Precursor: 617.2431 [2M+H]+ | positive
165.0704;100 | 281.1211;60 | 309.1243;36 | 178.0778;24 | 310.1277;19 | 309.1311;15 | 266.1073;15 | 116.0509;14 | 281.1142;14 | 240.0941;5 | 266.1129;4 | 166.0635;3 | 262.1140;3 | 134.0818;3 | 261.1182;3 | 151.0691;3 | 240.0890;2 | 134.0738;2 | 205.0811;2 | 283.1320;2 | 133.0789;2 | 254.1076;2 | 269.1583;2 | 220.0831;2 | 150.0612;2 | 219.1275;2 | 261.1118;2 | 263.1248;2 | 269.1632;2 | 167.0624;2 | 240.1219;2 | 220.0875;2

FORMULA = C16H13FN6
FRAGMENTS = 309.1243 C16H14FN6+, 116.0509 C8H6N+
GROUPS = aniline nitrogen, nitrile, benzene ring, aryl fluoride
SMILES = n1nc(C)n(-c2cc(NCc3cccc(C#N)c3)ccc2F)n1
INSTRUMENT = Bruker timsTOF Pro 2
COLLISION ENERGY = 40 eV
CCS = 237.6
